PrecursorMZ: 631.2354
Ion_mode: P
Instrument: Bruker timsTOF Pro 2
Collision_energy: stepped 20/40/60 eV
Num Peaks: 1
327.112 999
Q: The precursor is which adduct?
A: [2M+Na]+
Q: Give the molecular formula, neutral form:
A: C16H17FN2O3
Q: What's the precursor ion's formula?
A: C32H34F2N4NaO6+
